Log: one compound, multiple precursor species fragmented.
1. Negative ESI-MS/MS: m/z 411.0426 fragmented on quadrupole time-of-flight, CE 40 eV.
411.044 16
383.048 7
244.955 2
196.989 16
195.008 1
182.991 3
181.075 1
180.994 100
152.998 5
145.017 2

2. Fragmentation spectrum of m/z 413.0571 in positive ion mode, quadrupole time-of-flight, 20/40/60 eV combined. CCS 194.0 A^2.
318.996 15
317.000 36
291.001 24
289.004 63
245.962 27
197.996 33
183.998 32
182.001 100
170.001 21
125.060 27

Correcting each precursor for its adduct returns 412.0499 from 411.0426 as [M-H]-; 412.0498 from 413.0571 as [M+H]+.
Formula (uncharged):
C17H17ClN2O6S
Fragment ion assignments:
from the [M-H]- precursor, 383.048 C16H16ClN2O5S-
Structure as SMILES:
Cc1ccc(C2COCCN2S(=O)(=O)c2cc3c(cc2Cl)NC(=O)CO3)o1
